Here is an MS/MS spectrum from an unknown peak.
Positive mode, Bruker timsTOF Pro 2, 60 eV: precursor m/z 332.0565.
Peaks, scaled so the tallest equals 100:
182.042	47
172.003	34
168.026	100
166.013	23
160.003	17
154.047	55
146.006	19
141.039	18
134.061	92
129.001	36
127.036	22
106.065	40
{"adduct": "[M+H]+", "formula": "C14H12F3NO3S", "smiles": "Cc1occc1S(=O)CC(=O)Nc1ccccc1C(F)(F)F"}
